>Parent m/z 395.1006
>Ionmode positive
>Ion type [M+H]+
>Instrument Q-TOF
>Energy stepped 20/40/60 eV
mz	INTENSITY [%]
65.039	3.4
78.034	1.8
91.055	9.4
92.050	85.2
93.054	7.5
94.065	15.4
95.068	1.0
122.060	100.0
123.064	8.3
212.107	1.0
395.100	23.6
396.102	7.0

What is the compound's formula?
C20H18N4OS2
functional_groups:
methoxy, thioether, benzene ring, pyridine, thiophene
Assigned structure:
COc1ncccc1CSc1nnc(-c2cccs2)n1Cc1ccccc1
